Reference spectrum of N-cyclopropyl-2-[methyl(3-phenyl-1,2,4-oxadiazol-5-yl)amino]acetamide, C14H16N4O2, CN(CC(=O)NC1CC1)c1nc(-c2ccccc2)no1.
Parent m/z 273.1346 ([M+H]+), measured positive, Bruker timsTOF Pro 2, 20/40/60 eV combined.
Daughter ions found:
70.065(2) "C4H8N+"; 77.039(37) "C6H5+"; 117.045(3) "C7H5N2+"; 145.040(100) "C8H5N2O+"; 155.082(49);
188.082(21) "C10H10N3O+"; 216.077(11) "C11H10N3O2+"; 273.135(3) "C14H17N4O2+"
CCS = 163.9
